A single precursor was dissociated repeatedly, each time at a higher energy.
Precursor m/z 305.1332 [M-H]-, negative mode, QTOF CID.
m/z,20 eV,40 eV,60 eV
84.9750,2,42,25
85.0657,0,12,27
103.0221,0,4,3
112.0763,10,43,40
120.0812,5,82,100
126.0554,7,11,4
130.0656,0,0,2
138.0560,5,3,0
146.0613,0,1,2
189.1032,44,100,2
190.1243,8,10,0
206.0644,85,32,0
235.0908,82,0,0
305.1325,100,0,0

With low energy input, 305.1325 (C16H21N2O2S-) is the prominent product ion; with high energy input, 120.0812 (C8H10N-) is.
Exercise: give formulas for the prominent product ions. 235.0908 C12H15N2OS-, 206.0644 C11H12NOS-, 189.1032 C11H13N2O-, 126.0554 C6H8NO2-, 120.0812 C8H10N-, 112.0763 C6H10NO-, 85.0657 C5H9O-, 84.9750 C3HOS-
Molecular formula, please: C16H22N2O2S
Assigned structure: Cc1cccc(NC(=O)C2CSCN2C(=O)C(C)C)c1C
Identity: N-(2,3-dimethylphenyl)-3-(2-methylpropanoyl)-1,3-thiazolidine-4-carboxamide
